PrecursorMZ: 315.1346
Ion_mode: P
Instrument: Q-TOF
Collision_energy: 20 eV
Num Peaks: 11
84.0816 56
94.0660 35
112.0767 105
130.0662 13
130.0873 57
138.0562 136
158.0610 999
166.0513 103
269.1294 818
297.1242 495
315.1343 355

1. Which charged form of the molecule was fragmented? [M+H]+
2. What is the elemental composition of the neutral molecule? C17H18N2O4
3. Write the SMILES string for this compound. Cc1ccc(-c2cc(C(=O)N3CCCC(C(=O)O)C3)on2)cc1
